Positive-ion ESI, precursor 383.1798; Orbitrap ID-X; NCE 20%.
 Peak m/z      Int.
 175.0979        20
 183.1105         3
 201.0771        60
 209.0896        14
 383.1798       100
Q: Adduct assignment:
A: [M+H]+
Q: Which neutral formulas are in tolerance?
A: C17H29F3N2S2 (+0.3 ppm), C17H21F3N6O (-1.0 ppm), C12H24F2N8O2S (+3.7 ppm), C18H26N2O7 (-3.9 ppm), C14H30N4O4S2 (+4.4 ppm); 41 CHNOPSFCl formulas within 5 ppm
Q: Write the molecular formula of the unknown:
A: C17H21F3N6O
Q: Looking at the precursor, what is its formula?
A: C17H22F3N6O+
Q: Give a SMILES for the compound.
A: O=C(NCc1ccnc(-n2ccnc2)c1)NCC1CCN(CC(F)(F)F)C1
